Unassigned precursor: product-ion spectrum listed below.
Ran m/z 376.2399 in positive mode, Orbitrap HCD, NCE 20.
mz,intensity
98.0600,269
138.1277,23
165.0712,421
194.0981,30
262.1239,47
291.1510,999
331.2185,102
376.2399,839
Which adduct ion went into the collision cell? [M+H]+
Q: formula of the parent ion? C21H31FN3O2+
Major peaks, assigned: 331.2185 C20H28FN2O+, 291.1510 C16H20FN2O2+, 262.1239 C15H17FNO2+, 165.0712 C10H10FO+, 98.0600 C5H8NO+
Formula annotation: C21H30FN3O2
From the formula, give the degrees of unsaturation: 8
State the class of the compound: Organic oxygen compounds > Organooxygen compounds > Carbonyl compounds
Exam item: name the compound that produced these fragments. Pipamperone
Translate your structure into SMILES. NC(=O)C1(N2CCCCC2)CCN(CCCC(=O)c2ccc(F)cc2)CC1
